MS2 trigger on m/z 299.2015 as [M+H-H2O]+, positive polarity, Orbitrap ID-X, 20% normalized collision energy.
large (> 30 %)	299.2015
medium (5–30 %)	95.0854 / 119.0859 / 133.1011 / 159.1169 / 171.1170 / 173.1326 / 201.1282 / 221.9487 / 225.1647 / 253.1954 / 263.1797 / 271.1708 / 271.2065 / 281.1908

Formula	C20H28O3
Precursor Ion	C20H27O2+
Class	Alcohols and polyols
Groups	ketone; alcohol; epoxide
Smiles	C=C1C2=CC(O)C(C)C1(C)CCC(C)=CCCC1(C)OC1C2=O
Main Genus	Phoma
